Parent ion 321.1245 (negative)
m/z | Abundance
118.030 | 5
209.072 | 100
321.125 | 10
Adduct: [M-H]-
Candidate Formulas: C19H18N2O3 (+0.1 ppm), C17H20F2N2S (+0.8 ppm), C15H14N8O (+8.4 ppm); 50 CHNOPSFCl formulas within 10 ppm
Formula: C19H18N2O3
Smiles: O=C(Nc1ccc(-c2nc3ccccc3o2)cc1)C1CCOCC1
Instrument: Bruker timsTOF Pro 2
Collision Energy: 40 eV
Ccs: 185.0
